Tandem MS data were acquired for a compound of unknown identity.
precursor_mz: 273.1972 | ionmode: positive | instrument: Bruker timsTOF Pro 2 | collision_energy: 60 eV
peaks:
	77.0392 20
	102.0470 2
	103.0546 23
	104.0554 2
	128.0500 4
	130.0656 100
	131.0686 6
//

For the [M+H]+ case the neutral comes to 273.1972 - 1.0073 = 272.1899 Da.
Tolerance 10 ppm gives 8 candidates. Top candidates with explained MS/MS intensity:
C15H29O2P -2.2 ppm, 0%
C16H29ClO -2.8 ppm, 0%
C17H24N2O +3.9 ppm, 95%
C12H24F4N2 +8.7 ppm, 0%
C10H21FN8 +9.6 ppm, 14%
Fragment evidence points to C17H24N2O; deviation +3.9 ppm, 7 rings plus double bonds.
Here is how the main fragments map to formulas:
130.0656 C9H8N+, loss of C8H17NO
128.0500 C9H6N+, loss of C8H19NO
77.0392 C6H5+, loss of C11H20N2O; phenyl
Substructures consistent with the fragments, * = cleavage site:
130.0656 *Cc1ccc2cc[nH]c2c1
128.0500 *Cc1ccc2cc[nH]c2c1
Solution: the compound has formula C17H24N2O and SMILES CCC1(CO)CCN(Cc2ccc3cc[nH]c3c2)CC1.
